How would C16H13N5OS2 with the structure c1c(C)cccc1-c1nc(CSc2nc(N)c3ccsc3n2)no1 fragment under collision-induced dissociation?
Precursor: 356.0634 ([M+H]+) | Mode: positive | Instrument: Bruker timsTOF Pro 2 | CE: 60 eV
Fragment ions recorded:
79.0298 5
91.0550 63 C7H7+
107.9908 3
108.9985 3
110.0065 22
118.0657 100
119.0499 9
123.0018 41
125.0170 24
135.0018 42 C6H3N2S+
137.0173 28 C6H5N2S+
138.0162 4
150.0125 61 C6H4N3S+
166.9737 66 C6H3N2S2+
184.0002 26 C6H6N3S2+
